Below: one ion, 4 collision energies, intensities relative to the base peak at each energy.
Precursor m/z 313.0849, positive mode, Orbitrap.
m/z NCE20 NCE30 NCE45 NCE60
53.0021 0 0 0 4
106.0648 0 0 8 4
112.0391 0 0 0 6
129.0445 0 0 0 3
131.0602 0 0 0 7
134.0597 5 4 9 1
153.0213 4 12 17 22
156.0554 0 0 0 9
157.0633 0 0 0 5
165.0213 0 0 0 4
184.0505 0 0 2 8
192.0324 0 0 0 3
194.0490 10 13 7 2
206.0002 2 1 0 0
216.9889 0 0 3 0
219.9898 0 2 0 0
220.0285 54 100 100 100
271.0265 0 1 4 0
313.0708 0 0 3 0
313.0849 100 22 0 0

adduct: [M+H]+
formula: C16H13ClN4O
smiles: Cc1c(C(=O)Nc2ccccc2)cnn1-c1cccnc1Cl
